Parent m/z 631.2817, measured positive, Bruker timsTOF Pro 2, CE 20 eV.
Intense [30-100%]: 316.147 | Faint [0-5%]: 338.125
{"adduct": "[2M+H]+", "formula": "C17H18FN3O2", "smiles": "CCN(C(=O)CNc1ccc(F)c(C(N)=O)c1)c1ccccc1"}
